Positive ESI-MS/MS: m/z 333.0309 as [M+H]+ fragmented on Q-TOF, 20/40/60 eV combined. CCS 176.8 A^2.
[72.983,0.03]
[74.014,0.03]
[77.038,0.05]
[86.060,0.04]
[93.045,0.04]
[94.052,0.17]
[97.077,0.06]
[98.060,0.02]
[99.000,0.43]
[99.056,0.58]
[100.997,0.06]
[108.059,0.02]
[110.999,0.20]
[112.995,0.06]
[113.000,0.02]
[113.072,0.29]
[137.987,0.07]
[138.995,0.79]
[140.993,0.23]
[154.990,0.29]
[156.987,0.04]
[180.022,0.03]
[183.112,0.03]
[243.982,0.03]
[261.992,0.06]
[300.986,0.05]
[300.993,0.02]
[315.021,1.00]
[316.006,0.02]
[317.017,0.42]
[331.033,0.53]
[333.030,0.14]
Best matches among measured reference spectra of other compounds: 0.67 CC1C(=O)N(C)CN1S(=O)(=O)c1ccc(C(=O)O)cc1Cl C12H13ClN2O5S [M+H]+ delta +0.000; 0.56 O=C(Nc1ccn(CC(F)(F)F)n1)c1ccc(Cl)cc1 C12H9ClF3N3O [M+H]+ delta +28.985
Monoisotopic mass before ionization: 332.0234
Formulas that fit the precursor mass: C12H13ClN2O5S (+0.8 ppm), C7H13ClF4N2O4S (+4.7 ppm), C13H5F5N2O3 (+4.8 ppm), C19H6F2N2S (+5.0 ppm), C9H14Cl2F4O4 (+9.3 ppm); 112 CHNOPSFCl formulas within 10 ppm
Molecular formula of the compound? C12H13ClN2O5S
Q: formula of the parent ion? C12H14ClN2O5S+
Annotated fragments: 315.021 C12H12ClN2O4S+; 138.995 C7H4ClO+; 99.056 C4H7N2O+
Deduced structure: CC1C(=O)N(C)CN1S(=O)(=O)c1ccc(C(=O)O)c(Cl)c1
